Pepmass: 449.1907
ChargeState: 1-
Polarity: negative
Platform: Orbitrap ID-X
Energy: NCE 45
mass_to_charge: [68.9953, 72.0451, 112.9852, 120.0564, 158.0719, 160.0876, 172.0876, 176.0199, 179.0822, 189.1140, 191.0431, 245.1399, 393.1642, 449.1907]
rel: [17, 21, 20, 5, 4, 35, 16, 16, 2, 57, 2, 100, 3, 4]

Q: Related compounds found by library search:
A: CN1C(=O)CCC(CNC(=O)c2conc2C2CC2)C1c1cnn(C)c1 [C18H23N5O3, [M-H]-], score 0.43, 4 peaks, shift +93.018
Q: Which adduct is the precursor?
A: [M-H]-
Q: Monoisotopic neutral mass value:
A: 450.1991
Q: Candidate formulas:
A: C18H34N4O5S2 (+2.0 ppm), C22H34F3O2PS (+2.3 ppm), C21H25F3N6O2 (-2.5 ppm), C15H33ClF2N6O3S (-2.6 ppm), C18H34F4N2O2S2 (-4.0 ppm); 95 CHNOPSFCl formulas within 5 ppm
Q: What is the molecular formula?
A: C21H25F3N6O2
Q: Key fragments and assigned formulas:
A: 245.1399 C13H17N4O-, 189.1140 C10H13N4-, 172.0876 C10H10N3-, 160.0876 C9H10N3-, 158.0719 C9H8N3-, 120.0564 C6H6N3-, 72.0451 C3H6NO-, 68.9953 CF3-
Q: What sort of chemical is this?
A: Organoheterocyclic compounds > Pyridopyrimidines
Q: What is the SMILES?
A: c12c(ncnc1NC1CCN(C(=O)CC)C1)CCN(c1cnc(OC)c(C(F)(F)F)c1)C2
Q: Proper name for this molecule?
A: Leniolisib
